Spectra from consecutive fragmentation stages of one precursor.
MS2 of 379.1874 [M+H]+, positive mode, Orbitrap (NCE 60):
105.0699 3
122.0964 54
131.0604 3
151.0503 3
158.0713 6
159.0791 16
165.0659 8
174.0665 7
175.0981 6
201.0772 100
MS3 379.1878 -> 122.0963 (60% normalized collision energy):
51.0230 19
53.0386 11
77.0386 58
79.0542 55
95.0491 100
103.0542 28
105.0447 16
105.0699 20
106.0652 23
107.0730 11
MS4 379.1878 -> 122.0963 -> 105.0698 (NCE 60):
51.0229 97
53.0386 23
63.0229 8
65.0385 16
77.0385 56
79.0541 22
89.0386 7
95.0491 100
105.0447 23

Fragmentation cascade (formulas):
C20H23N6O2+ -(C12H11N5O2)-> C8H12N+ -(H3N)-> C8H9+
Q: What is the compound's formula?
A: C20H22N6O2
Q: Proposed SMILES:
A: Cc1cccc(C)c1NC(=O)CNC(=O)NCc1ccnc(-n2ccnc2)c1
